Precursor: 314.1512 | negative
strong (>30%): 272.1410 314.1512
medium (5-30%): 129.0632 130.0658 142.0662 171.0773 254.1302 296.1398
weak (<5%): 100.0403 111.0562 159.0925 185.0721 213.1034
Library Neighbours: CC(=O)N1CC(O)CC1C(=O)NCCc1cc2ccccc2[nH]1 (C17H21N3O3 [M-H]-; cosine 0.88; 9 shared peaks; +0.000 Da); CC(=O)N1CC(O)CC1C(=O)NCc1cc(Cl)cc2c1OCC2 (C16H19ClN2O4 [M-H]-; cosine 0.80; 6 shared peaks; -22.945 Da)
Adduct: [M-H]-
Formula: C17H21N3O3
Precursor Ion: C17H20N3O3-
Neutral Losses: H2O (water) to 296.1398, C2H2O (ketene) to 272.1410
Rdbe: 9
Smiles: N1(C(C)=O)CC(O)CC1C(=O)NCCc1cccc2[nH]ccc12
Instrument: Bruker timsTOF Pro 2
Collision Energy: stepped 20/40/60 eV
Ccs: 168.8
